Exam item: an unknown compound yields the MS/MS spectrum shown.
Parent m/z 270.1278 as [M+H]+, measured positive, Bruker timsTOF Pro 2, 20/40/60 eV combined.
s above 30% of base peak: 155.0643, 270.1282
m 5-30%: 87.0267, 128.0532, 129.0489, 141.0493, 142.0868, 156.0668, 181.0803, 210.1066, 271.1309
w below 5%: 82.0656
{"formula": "C12H19N3O2S", "smiles": "C(=O)(CN1CCN(c2nc(C)c(C)s2)CC1)OC"}
